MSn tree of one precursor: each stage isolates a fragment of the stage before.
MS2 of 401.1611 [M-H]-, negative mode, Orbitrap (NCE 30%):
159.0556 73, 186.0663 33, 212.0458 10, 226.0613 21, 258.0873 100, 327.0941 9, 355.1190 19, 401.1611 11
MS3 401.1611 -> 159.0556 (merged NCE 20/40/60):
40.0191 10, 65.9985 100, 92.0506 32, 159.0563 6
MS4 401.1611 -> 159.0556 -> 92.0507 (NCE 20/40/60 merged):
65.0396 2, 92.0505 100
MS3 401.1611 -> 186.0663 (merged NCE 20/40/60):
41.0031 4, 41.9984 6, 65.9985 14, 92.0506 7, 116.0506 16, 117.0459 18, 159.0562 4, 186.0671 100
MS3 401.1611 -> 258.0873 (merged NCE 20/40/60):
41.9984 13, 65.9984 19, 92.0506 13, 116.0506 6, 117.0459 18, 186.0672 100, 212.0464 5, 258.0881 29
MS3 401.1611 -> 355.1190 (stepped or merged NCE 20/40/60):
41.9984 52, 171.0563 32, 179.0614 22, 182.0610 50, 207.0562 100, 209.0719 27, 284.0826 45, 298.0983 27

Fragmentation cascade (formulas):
C23H21N4O3- -(C13H13NO2)-> C10H8N3O-
C23H21N4O3- -(C10H9N)-> C13H12N3O3-
C23H21N4O3- -(C2H6O)-> C21H15N4O2-
Q: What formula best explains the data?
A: C23H22N4O3
Q: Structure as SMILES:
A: CCOC(=O)c1nn(-c2ccccc2)c(=O)cc1NCCc1c[nH]c2ccccc12
